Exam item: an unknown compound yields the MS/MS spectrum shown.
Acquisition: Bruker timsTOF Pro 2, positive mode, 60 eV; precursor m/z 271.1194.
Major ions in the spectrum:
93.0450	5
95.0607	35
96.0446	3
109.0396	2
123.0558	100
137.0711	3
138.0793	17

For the [M+H]+ case the neutral comes to 271.1194 - 1.0073 = 270.1121 Da.
Mass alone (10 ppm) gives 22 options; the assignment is C14H14N4O2, error +1.7 ppm, RDBE 10.
The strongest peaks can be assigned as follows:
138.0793 C7H10N2O+, loss of C7H5N2O
137.0711 C7H9N2O+, loss of C7H6N2O
123.0558 C6H7N2O+, loss of C8H8N2O
95.0607 C5H7N2+, loss of C9H8N2O2
93.0450 C5H5N2+, loss of C9H10N2O2
Structural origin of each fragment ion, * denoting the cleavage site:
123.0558 *N(*)c1ccc(OC)nc1
93.0450 *c1cc(C#N)c[nH]1
The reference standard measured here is 4-cyano-N-ethyl-N-(6-methoxypyridin-3-yl)-1H-pyrrole-2-carboxamide, C14H14N4O2, CCN(C(=O)c1cc(C#N)c[nH]1)c1ccc(OC)nc1.
